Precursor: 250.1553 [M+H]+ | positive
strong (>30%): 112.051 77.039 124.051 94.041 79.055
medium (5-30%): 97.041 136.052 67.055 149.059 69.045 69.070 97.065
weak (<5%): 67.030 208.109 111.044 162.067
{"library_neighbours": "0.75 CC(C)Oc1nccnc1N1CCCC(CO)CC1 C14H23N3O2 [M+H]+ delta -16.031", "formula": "C13H19N3O2", "smiles": "C1C2C(CO)C2CN1c1nccnc1OC(C)C", "instrument": "Bruker timsTOF Pro 2", "collision_energy": "40 eV", "ccs": "159.7"}
